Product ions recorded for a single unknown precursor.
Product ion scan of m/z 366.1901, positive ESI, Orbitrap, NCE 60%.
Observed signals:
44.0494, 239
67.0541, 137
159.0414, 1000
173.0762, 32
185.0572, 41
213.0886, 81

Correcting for [M+H]+, the parent compound comes out at 366.1901 - 1.0073 = 365.1828 Da.
Considering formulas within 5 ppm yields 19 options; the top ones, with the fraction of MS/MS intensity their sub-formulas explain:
C13H28N5O5P 0.0 ppm, 98%
C18H22F3N5 +0.3 ppm, 100%
C15H23F4N5O -2.9 ppm, 98%
C15H24ClN9 -4.1 ppm, 90%
Parsimony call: C18H22F3N5 (+0.3 ppm, RDBE 9) beats C13H28N5O5P, which covers the fragments equally but needs more heteroatom kinds.
Annotated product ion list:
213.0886 C12H12F3+, loss of C6H11N5
185.0572 C10H8F3+, loss of C8H15N5
173.0762 C12H10F+, loss of C6H13F2N5
159.0414 C8H6F3+, loss of C10H17N5
67.0541 C5H7+, loss of C13H16F3N5
44.0494 C2H6N+, loss of C16H17F3N4
Our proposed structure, C(C)(NC1CCCC1c1cccc(C(F)(F)F)c1)c1nnnn1C1CC1, matches the formula C18H22F3N5.
